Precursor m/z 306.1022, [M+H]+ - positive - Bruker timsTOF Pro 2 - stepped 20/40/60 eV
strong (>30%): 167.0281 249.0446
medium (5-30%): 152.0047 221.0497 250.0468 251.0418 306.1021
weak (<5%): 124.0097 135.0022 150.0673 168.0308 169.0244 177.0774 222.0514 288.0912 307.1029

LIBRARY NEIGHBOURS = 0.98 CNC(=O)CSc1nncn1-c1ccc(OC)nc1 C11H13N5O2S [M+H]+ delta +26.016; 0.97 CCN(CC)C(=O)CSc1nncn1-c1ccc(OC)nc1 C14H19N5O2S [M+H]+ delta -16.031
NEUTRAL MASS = 305.0946
FORMULA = C13H15N5O2S
SMILES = COc1ccc(-n2cnnc2SCC(=O)NC2CC2)cn1
NAME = N-cyclopropyl-2-{[4-(6-methoxypyridin-3-yl)-4H-1,2,4-triazol-3-yl]sulfanyl}acetamide
